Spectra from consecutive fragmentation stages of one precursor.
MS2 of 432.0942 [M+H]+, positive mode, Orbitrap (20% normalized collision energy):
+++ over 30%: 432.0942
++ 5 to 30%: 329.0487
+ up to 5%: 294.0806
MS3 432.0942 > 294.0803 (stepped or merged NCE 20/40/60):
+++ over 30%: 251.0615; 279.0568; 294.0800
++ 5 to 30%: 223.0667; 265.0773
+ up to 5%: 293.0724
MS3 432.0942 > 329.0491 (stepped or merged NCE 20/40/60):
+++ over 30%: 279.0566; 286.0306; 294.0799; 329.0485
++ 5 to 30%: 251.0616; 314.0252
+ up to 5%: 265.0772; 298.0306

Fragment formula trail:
C21H20ClFN3O2S+ -(C4H9NS)-> C17H11ClFN2O2+
Q: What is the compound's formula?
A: C21H19ClFN3O2S
Q: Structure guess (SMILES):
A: c1(Cl)cc(Nc2c(C(=O)N3CCSCC3)cnc3ccc(F)cc23)ccc1OC
